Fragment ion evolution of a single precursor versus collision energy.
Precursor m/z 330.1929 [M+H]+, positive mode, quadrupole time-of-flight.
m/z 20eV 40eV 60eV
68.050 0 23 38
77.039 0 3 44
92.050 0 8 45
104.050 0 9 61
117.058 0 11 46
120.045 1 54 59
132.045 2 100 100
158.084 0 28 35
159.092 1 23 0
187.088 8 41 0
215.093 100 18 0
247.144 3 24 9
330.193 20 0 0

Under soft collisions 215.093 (C11H11N4O+) leads; under hard collisions 132.045 (C8H6NO+) leads.
Note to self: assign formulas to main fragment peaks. 247.144 C14H19N2O2+, 215.093 C11H11N4O+, 187.088 C11H11N2O+, 159.092 C10H11N2+, 158.084 C10H10N2+, 132.045 C8H6NO+, 120.045 C7H6NO+, 117.058 C8H7N+. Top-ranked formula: C17H23N5O2. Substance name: 4-(2,6-dimethylmorpholine-4-carbonyl)-N-[(1-methyl-1H-1,2,3-triazol-5-yl)methyl]aniline. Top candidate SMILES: C1C(C)OC(C)CN1C(=O)c1ccc(NCc2cnnn2C)cc1.
